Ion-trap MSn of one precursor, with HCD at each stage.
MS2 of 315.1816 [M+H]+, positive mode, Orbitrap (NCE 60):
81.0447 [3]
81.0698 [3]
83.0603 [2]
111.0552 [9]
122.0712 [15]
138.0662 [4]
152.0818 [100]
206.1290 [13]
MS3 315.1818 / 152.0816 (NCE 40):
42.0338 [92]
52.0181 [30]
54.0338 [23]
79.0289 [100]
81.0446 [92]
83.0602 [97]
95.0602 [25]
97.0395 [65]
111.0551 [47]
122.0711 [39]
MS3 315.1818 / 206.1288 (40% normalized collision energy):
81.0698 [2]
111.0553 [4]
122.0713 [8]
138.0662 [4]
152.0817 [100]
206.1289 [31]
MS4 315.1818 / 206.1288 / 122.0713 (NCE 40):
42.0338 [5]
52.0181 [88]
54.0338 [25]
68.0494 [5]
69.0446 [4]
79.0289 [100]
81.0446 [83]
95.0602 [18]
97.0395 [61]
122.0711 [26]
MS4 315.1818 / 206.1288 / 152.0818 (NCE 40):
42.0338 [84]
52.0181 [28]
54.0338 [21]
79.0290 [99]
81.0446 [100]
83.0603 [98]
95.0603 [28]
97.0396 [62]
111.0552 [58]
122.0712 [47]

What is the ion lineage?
C17H23N4O2+, minus C10H13NO gives C7H10N3O+
C17H23N4O2+, minus C6H7NO gives C11H16N3O+, minus C5H8O gives C6H8N3+
C17H23N4O2+, minus C6H7NO gives C11H16N3O+, minus C4H6 gives C7H10N3O+
Molecular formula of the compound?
C17H22N4O2
Give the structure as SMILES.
COc1nccnc1N1CCCC(COc2ccnc(C)c2)C1
Any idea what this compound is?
2-methoxy-3-(3-{[(2-methylpyridin-4-yl)oxy]methyl}piperidin-1-yl)pyrazine
